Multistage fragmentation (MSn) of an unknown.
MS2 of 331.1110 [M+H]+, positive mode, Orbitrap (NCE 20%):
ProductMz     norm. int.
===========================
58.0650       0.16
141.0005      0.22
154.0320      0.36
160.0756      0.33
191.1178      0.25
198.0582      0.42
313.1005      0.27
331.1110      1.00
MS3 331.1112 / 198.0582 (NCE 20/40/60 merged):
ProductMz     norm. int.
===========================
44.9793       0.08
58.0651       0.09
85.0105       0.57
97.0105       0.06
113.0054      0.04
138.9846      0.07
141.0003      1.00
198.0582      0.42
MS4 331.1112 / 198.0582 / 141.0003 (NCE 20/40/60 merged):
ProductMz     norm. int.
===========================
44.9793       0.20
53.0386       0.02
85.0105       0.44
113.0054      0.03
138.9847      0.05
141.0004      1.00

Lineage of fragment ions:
C17H19N2O3S+, minus C8H7NO gives C9H12NO2S+, minus C3H7N gives C6H5O2S+
{"formula": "C17H18N2O3S", "smiles": "CN(Cc1ccsc1C(=O)O)C1CCN(c2ccccc2)C1=O", "name": "3-{[methyl(2-oxo-1-phenylpyrrolidin-3-yl)amino]methyl}thiophene-2-carboxylic acid"}
